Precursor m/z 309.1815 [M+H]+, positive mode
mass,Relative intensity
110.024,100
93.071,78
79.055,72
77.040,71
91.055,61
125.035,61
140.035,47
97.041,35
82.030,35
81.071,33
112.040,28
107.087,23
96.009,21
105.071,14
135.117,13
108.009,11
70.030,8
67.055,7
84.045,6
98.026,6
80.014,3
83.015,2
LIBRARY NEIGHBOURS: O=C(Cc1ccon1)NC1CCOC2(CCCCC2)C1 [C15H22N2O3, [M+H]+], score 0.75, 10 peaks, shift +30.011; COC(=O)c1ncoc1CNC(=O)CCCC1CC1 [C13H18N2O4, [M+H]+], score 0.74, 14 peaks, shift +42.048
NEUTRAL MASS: 308.1736
FORMULA: C16H24N2O4
PRECURSOR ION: C16H25N2O4+
FRAGMENTS: 110.024 C5H4NO2+, 93.071 C7H9+, 91.055 C7H7+, 79.055 C6H7+, 77.040 C6H5+
SMILES: COC(=O)c1ncoc1CNC(=O)CCCC1CCCCC1
INSTRUMENT: Bruker timsTOF Pro 2
COLLISION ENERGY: 60 eV
CCS: 177.7
